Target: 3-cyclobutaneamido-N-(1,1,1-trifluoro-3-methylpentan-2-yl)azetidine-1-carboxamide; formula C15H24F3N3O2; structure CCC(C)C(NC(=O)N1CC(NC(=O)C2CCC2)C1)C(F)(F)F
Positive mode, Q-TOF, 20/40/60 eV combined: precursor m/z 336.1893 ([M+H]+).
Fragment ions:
336.1899 95 C15H25F3N3O2+
255.1328 20
254.1488 4 C10H19F3N3O+
181.0981 23 C9H13N2O2+
155.1187 100 C8H15N2O+
153.0667 9 C7H9N2O2+
127.0872 3 C6H11N2O+
99.0582 2
74.0608 3
